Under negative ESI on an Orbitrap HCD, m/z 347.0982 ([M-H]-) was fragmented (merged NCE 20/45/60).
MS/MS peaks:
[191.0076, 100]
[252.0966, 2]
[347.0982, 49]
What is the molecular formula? C16H17FN4O2S
Top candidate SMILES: CN(C)CCCN(C(=O)c1ccno1)c1nc2ccc(F)cc2s1
